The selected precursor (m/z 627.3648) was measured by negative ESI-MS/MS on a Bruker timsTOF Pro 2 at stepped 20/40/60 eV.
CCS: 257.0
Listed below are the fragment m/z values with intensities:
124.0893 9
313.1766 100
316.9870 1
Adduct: [2M-H]-
Neutral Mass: 314.1855
Precursor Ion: C32H43N12O2-
Fragments: 313.1766 C16H21N6O-, 124.0893 C6H10N3-
Formula: C16H22N6O
Rdbe: 9
Groups: amide, piperidine, pyrazole
Smiles: CCc1cc(NC(=O)C2CCN(c3cnccn3)CC2)n(C)n1
